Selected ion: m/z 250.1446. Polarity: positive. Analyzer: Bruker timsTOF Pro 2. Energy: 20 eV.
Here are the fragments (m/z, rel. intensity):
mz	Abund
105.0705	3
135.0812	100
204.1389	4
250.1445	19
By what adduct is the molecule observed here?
[M+H]+
Monoisotopic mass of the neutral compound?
249.1365
Which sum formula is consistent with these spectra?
C14H19NO3
Anyone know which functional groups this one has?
carboxylic acid; methoxy; tertiary amine; benzene ring; pyrrolidine
Give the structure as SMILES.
COc1ccc(CCN2CCCC2C(=O)O)cc1
Name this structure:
(2R)-1-[2-(4-methoxyphenyl)ethyl]pyrrolidine-2-carboxylic acid
